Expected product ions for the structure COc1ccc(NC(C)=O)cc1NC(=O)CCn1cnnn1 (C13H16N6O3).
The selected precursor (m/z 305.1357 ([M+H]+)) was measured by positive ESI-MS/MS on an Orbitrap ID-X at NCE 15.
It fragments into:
	263.125 [100] C11H15N6O2+
	181.097 [97] C9H13N2O2+
	235.118 [60]
	277.130 [52]
	305.136 [35] C13H17N6O3+
	193.097 [16] C10H13N2O2+
	139.086 [14] C7H11N2O+
	206.092 [13]
	141.102 [10]
	95.049 [9]
	223.119 [8]
	218.093 [6]
